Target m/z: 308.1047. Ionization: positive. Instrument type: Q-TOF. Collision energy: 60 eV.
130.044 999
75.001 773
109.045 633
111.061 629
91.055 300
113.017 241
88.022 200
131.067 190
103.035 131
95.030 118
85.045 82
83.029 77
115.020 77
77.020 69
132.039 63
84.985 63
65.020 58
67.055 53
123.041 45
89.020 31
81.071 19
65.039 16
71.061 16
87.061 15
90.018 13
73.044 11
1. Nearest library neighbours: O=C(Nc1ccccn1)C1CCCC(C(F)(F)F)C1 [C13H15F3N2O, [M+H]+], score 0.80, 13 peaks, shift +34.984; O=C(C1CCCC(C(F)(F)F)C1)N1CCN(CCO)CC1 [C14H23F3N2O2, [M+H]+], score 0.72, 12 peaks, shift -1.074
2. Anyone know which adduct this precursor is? [M+H]+
3. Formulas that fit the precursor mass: C12H16F3N3OS (+2.6 ppm), C9H20F2NO6P (-7.2 ppm), C14H15ClFN5 (-8.4 ppm); 48 CHNOPSFCl formulas within 10 ppm
4. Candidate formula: C12H16F3N3OS
5. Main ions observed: 130.044 C4H8N3S+, 113.017 C4H5N2S+, 111.061 C7H8F+, 109.045 C7H6F+, 91.055 C7H7+
6. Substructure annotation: amide; trifluoromethyl
7. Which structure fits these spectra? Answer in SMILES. CCc1nnc(NC(=O)C2CCCC(C(F)(F)F)C2)s1
